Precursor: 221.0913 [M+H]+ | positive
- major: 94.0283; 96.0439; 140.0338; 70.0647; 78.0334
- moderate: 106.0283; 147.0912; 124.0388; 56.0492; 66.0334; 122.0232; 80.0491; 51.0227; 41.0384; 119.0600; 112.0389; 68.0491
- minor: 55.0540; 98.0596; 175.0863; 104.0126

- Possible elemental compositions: C6H12F4N2O2 (+2.4 ppm), C11H12N2O3 (-3.5 ppm), C11H15ClF2 (+4.5 ppm); 5 CHNOPSFCl formulas within 5 ppm
- Molecular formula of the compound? C11H12N2O3
- Fragmentation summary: 96.0439 C5H6NO+, 94.0283 C5H4NO+, 70.0647 C4H8N+
- Double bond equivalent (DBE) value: 7
- Top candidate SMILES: O=C(O)c1cccc(C(=O)N2CCCC2)n1
- MS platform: Orbitrap ID-X
- CE: 60% (normalized)
